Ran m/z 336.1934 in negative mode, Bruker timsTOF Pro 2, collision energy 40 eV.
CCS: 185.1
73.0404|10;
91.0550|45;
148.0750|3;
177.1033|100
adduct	[M+HCOO]-
formula	C16H25N3O2
fragments	177.1033 C10H13N2O-; 91.0550 C7H7-; 73.0404 C2H5N2O-
smiles	CC(C)C(C)NC(=O)NCC(=O)NCCc1ccccc1
